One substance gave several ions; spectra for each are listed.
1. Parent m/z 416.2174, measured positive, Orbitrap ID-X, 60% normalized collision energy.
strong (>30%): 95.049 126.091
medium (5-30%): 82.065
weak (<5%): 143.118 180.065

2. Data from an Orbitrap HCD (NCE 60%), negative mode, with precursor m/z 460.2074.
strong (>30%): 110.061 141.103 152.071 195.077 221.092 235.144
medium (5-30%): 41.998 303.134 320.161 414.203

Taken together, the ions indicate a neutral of 415.2101 from 416.2174 as [M+H]+, 415.2092 from 460.2074 as [M+HCOO]-.
- So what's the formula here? C22H29N3O5
- Major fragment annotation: from the [M+H]+ precursor, 143.118 C7H15N2O+, 126.091 C7H12NO+, 95.049 C6H7O+, 82.065 C5H8N+
- SMILES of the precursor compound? COC(=O)c1c(C)[nH]c(C(=O)N2CCC(CC(=O)NCc3ccc(C)o3)CC2)c1C
